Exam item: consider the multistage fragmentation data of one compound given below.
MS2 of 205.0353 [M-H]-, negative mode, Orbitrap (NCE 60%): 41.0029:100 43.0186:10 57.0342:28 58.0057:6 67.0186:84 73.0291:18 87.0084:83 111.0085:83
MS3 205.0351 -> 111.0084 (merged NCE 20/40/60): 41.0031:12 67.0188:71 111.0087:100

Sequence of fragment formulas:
C7H9O7- -(C2H6O4)-> C5H3O3-
1. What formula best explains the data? C7H10O7
2. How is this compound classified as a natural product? Fatty acids > Fatty Acids and Conjugates > Hydroxy fatty acids
3. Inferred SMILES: COC(=O)C(O)(CC(=O)O)CC(=O)O
4. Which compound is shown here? 3-Hydroxy-3-(methoxycarbonyl)pentanedioic acid
